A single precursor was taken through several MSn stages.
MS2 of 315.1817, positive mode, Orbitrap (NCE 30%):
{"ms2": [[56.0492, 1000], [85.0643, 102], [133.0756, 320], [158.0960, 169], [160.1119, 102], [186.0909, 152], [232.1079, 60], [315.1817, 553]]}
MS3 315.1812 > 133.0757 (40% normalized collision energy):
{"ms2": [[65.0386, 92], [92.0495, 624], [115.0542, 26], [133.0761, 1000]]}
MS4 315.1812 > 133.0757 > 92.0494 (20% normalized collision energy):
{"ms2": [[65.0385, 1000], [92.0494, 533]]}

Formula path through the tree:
C17H23N4O2+ -(C9H14N2O2)-> C8H9N2+ -(C2H3N)-> C6H6N+
1. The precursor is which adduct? [M+H]+
2. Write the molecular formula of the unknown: C17H22N4O2
3. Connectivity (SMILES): C1(CNC(=O)N2CC(n3c(C)nc4ccccc43)C2)CCCO1
